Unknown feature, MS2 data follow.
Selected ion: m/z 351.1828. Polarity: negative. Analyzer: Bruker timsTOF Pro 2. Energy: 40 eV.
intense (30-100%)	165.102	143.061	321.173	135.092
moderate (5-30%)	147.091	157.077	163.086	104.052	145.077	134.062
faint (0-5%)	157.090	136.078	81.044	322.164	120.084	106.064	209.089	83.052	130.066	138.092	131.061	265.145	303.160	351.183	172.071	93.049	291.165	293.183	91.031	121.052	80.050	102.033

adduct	[M-H]-
formula	C20H24N4O2
name	[2-({[(2R,3S)-2-(1-methyl-1H-pyrazol-4-yl)oxan-3-yl]methyl}amino)quinolin-3-yl]methanol
smiles	Cn1cc(C2OCCCC2CNc2nc3ccccc3cc2CO)cn1
